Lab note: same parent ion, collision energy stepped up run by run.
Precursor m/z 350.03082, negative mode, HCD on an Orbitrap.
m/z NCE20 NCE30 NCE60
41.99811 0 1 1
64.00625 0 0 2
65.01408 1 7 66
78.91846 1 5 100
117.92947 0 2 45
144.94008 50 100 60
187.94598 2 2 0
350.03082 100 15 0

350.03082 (C15H14BrFN3O-) dominates at low energy and 78.91846 (Br-) at high energy.
- The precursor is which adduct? [M-H]-
- What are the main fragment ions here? 144.94008 C3H2BrN2-, 78.91846 Br-, 65.01408 C3HN2-
- Chemical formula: C15H15BrFN3O
- Assigned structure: O=C(c1[nH]ncc1Br)N1CCCC1Cc1cccc(F)c1
